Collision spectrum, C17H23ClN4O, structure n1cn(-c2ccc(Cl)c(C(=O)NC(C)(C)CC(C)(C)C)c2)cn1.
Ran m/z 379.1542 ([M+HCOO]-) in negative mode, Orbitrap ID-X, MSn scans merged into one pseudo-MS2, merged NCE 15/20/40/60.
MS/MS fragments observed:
>30%: m/z 44.9977	151.0068	178.0177	333.1479
<5%: m/z 65.0144	115.0302	146.9610
